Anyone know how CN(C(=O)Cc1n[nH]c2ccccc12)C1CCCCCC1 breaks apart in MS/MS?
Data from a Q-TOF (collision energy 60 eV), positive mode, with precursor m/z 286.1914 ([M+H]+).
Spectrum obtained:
77.039 16 (C6H5+)
103.055 3
104.050 26
131.061 100 (C8H7N2+)
159.055 4 (C9H7N2O+)
